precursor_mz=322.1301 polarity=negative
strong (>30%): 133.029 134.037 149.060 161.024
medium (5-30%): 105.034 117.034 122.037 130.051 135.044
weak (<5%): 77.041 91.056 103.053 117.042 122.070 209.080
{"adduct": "[M-H]-", "formula": "C16H21NO6", "fragments": "149.060 C9H9O2-; 135.044 C8H7O2-; 134.037 C8H6O2-; 133.029 C8H5O2-; 130.051 C5H8NO3-", "smiles": "COc1ccc(CCC(=O)N2CCOCC2C(=O)O)cc1OC", "name": "4-[3-(3,4-dimethoxyphenyl)propanoyl]morpholine-3-carboxylic acid", "instrument": "Bruker timsTOF Pro 2", "collision_energy": "60 eV", "ccs": "176.3"}
